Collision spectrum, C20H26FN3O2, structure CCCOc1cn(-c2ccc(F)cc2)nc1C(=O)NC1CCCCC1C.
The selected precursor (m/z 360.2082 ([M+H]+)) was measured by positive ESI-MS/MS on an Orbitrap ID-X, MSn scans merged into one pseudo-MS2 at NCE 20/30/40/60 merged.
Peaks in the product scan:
- Strong [>30%]: 122.0399,247.0878,360.2078
- Medium [5-30%]: 55.0541,75.0228,113.0396,123.0351,205.0408,219.0929,223.0513,229.0772,264.1144,265.0985
- Weak [<5%]: 80.0494,174.0714,177.0459
